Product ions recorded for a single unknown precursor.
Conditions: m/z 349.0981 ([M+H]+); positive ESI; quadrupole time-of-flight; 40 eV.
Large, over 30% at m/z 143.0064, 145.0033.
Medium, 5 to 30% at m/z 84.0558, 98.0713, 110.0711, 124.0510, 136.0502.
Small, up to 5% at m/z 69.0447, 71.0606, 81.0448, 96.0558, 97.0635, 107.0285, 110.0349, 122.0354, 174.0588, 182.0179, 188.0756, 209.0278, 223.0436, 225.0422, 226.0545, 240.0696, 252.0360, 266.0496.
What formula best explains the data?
C15H14ClFN6O
Which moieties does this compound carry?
urea, benzene ring, pyrazole, aryl fluoride, aryl chloride
Canonical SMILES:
Cn1cc(NC(=O)Nc2ccnn2Cc2ccc(Cl)c(F)c2)cn1
Common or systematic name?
1-{1-[(4-chloro-3-fluorophenyl)methyl]-1H-pyrazol-5-yl}-3-(1-methyl-1H-pyrazol-4-yl)urea
